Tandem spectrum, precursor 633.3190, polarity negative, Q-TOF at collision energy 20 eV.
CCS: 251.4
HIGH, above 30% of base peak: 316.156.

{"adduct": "[2M-H]-", "formula": "C18H23NO4", "rdbe": "8"}
